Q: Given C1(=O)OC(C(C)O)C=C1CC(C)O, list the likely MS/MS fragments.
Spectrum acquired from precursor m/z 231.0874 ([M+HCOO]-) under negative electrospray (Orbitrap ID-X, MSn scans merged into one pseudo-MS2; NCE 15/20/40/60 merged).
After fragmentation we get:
MAJOR (over 30%): m/z 44.998
MODERATE (5 to 30%): m/z 123.045; 167.071; 185.081
MINOR (up to 5%): m/z 79.055; 123.081
